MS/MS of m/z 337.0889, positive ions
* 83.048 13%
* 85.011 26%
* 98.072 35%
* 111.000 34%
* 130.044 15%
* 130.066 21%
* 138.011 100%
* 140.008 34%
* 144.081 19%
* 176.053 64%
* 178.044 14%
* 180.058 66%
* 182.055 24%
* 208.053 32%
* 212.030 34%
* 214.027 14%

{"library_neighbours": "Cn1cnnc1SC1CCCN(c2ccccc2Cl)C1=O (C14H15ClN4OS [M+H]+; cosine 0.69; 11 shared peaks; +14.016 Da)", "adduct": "[M+H]+", "formula": "C15H17ClN4OS", "smiles": "CCc1nnc(SC2CCCN(c3ccccc3Cl)C2=O)[nH]1", "instrument": "Bruker timsTOF Pro 2", "collision_energy": "60 eV", "ccs": "174.7"}
